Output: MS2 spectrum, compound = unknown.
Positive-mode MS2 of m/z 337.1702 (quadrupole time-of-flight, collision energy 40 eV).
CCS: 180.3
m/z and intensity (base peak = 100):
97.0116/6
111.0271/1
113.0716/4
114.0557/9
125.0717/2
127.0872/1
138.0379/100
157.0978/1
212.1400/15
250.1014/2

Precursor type [M+H]+; M(neutral) = 337.1702 - 1.0073 = 336.1629 Da.
Candidate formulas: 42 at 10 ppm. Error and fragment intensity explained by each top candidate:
C14H29N2O3PS -2.2 ppm, 100%
C16H24N4O2S +2.8 ppm, 100%
C12H24N4O7 -4.7 ppm, 100%
C15H23F3N2O3 -9.4 ppm, 99%
The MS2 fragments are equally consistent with C16H24N4O2S and with C12H24N4O7; C16H24N4O2S is the formula (+2.8 ppm, RDBE 7).
Taking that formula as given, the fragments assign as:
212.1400 C10H18N3O2+, loss of C6H7NS
138.0379 C7H8NS+, loss of C9H17N3O2
114.0557 C5H8NO2+, loss of C11H17N3S
113.0716 C5H9N2O+, loss of C11H16N2OS
Identification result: 4-[4-({4H,5H,6H-cyclopenta[d][1,3]thiazol-2-yl}methyl)piperazine-1-carbonyl]morpholine (C16H24N4O2S) with SMILES O=C(N1CCOCC1)N1CCN(Cc2nc3c(s2)CCC3)CC1.
